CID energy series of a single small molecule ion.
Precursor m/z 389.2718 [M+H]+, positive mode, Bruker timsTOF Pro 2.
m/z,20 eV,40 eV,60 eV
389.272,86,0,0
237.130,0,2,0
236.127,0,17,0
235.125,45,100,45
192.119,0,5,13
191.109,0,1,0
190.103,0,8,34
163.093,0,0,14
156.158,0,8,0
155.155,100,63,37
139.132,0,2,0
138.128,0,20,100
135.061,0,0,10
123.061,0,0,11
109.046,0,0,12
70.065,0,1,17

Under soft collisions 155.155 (C9H19N2+) leads; under hard collisions 138.128 (C9H16N+) leads.
Major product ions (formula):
235.125 C13H16FN2O+, 192.119 C12H15FN+, 190.103 C12H13FN+, 163.093 C11H12F+, 155.155 C9H19N2+, 138.128 C9H16N+, 135.061 C9H8F+, 123.061 C8H8F+
What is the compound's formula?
C22H33FN4O
Structure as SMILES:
O=C(NCC1CNCCC1c1ccc(F)cc1)N1CCC2(CCNCC2)CC1
So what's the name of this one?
rac-N-{[(3R,4R)-4-(4-fluorophenyl)piperidin-3-yl]methyl}-3,9-diazaspiro[5.5]undecane-3-carboxamide
